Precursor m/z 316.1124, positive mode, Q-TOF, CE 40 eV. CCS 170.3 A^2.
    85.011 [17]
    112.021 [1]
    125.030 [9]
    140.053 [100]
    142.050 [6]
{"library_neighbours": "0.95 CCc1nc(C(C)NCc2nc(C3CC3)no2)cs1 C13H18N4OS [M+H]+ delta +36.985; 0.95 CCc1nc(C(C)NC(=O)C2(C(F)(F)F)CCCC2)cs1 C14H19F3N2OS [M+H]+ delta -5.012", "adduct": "[M+H]+", "formula": "C16H17N3O2S", "groups": "amide, nitrile, benzene ring, thiazole", "smiles": "c1ccc(OCC(=O)NC(C)c2csc(CC)n2)c(C#N)c1"}
